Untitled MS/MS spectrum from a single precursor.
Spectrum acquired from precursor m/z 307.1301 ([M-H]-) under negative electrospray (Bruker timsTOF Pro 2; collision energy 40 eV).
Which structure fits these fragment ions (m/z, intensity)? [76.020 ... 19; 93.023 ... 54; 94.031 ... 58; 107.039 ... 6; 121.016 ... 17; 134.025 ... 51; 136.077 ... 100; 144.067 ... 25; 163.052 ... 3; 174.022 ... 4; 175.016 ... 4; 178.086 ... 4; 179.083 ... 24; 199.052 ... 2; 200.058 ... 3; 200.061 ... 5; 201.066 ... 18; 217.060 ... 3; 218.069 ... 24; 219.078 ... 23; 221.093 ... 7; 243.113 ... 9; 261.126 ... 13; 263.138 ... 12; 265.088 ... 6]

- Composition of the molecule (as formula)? C15H20N2O5
- Groups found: carboxylic acid, amide, alcohol, pyridine, piperidine
- SMILES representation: CC(C)Oc1ccc(C(=O)N2CCCC(O)(C(=O)O)C2)cn1
